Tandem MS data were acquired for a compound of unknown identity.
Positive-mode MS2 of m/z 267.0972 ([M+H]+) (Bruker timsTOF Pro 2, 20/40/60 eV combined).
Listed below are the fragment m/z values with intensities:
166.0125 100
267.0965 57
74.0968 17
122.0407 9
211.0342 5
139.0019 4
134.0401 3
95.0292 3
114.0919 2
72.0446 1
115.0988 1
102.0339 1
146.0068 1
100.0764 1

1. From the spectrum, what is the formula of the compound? C13H15FN2OS
2. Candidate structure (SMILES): C(=O)(CSc1ccc(C#N)cc1F)NCC(C)C
